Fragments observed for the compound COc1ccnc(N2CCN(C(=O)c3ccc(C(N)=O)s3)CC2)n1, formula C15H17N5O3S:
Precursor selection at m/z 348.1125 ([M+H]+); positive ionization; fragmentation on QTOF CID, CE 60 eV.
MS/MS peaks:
#Product m/z  height  label
82.995  16  C4H3S+
110.990  100  C5H3OS+
153.996  26  C6H4NO2S+
Ion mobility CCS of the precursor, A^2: 172.9
